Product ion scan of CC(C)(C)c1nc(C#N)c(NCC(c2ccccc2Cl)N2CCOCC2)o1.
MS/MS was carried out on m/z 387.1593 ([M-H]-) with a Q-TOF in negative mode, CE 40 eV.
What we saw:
106.005:100[C4N3O-] 152.027:10[C8H7ClN-] 163.075:64 164.082:9[C8H10N3O-]
